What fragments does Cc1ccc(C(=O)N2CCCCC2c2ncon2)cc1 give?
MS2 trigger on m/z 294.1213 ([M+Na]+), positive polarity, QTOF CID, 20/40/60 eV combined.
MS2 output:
* 91.054 -> 34
* 119.049 -> 100
* 202.123 -> 7
* 294.121 -> 96
Ion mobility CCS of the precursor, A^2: 173.0
